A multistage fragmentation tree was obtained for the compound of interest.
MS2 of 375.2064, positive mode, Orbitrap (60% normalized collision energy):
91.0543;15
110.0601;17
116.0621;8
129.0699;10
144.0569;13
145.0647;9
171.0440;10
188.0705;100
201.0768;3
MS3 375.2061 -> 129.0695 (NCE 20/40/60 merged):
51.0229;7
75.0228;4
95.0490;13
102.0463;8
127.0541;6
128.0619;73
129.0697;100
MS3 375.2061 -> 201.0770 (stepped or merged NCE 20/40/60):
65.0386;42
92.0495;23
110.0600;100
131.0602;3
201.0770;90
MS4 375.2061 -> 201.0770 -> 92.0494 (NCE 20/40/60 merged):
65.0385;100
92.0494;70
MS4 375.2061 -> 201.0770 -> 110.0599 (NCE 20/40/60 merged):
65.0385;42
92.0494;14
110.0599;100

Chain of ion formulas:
C24H27N2O2+ -(C14H18N2O2)-> C10H9+
C24H27N2O2+ -(C12H16N)-> C12H11NO2+ -(C6H5O2)-> C6H6N+
C24H27N2O2+ -(C12H16N)-> C12H11NO2+ -(C6H3O)-> C6H8NO+
1. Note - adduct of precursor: [M+H]+
2. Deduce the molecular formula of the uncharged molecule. C24H26N2O2
3. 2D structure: O=C1CCCc2cc(C(=O)N3CC(c4ccccc4)C4CCCC43)ccc2N1
